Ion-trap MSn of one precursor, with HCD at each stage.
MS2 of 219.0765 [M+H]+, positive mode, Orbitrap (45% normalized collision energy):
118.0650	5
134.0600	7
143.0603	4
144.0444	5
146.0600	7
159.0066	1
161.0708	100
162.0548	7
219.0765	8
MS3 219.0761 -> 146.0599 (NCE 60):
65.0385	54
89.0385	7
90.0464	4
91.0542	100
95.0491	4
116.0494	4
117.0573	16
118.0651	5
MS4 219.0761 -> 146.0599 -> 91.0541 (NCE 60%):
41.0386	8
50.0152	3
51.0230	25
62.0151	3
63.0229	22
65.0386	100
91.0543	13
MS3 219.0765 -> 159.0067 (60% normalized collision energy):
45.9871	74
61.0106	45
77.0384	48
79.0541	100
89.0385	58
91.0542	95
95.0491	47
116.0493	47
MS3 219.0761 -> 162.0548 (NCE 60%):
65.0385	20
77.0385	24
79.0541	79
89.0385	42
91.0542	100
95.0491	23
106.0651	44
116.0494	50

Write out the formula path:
C11H11N2O3+ -(C2H8N2)-> C9H3O3+
C11H11N2O3+ -(C2H3NO)-> C9H8NO2+
FORMULA	C11H10N2O3
SMILES	c1ccc2c(=O)n(CC(=O)O)cnc2c1C
